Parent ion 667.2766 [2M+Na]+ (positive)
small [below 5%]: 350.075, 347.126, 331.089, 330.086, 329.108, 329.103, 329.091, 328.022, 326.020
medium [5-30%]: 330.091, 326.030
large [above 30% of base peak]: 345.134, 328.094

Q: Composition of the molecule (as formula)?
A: C18H18N4O2
Q: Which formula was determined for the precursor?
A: C36H36N8NaO4+
Q: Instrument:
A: Bruker timsTOF Pro 2
Q: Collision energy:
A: 20 eV
Q: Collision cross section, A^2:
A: 247.4
